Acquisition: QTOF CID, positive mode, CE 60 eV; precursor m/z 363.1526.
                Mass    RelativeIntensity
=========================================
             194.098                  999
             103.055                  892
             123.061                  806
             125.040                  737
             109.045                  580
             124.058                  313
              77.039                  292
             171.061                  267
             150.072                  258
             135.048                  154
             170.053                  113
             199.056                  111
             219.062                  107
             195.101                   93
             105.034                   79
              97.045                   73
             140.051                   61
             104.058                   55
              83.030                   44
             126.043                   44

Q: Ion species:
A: [M+H]+
Q: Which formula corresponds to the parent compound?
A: C19H20F2N2O3
Q: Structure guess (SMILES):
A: O=C(NCc1ccc(O)c(F)c1)C(c1ccccc1F)N1CCOCC1
